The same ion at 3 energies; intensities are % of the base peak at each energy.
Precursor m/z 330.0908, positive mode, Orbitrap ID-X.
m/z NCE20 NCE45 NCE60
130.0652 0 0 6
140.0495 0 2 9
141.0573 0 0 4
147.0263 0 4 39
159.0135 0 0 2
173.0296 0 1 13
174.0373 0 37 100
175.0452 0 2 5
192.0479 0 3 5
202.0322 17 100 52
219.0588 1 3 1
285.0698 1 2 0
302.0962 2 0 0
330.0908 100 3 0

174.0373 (C10H8NS+) becomes the base peak at high energy, while 330.0908 (C16H16N3O3S+) holds that role at low energy.
ADDUCT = [M+H]+
FRAGMENTS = 202.0322 C11H8NOS+, 174.0373 C10H8NS+, 173.0296 C10H7NS+
FORMULA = C16H15N3O3S
SMILES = c1(-c2ccc(C(=O)NC3CCC(=O)NC3=O)c(C)n2)cccs1
